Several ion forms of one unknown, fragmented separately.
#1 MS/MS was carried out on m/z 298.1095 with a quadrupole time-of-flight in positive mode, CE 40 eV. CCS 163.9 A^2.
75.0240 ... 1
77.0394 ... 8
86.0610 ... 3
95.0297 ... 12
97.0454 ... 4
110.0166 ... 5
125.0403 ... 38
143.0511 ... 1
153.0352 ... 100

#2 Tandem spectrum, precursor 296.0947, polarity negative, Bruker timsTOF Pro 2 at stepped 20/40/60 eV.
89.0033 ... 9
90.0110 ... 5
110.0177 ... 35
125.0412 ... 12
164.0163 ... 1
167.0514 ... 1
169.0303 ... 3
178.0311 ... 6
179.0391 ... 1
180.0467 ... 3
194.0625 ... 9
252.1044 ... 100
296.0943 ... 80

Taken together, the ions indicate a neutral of 297.1022 from 298.1095 as [M+H]+, 297.1020 from 296.0947 as [M-H]-.
{"formula": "C14H16FNO5", "fragments": "from the [M-H]- precursor, 252.1044 C13H15FNO3-, 194.0625 C10H9FNO2-, 125.0412 C7H6FO-, 110.0177 C6H3FO-, 89.0033 C6HO-", "smiles": "COc1cc(C(=O)N2CCOCC2CC(=O)O)ccc1F"}
